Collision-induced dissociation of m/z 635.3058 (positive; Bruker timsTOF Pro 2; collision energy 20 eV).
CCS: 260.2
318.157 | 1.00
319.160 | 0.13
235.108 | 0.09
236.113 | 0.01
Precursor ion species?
[2M+H]+
Computed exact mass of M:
317.1488
Suggest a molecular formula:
C15H19N5O3
Can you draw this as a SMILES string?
Cc1ccc(C(=O)NC2CCN(C(=O)Nc3cn[nH]c3)CC2)o1
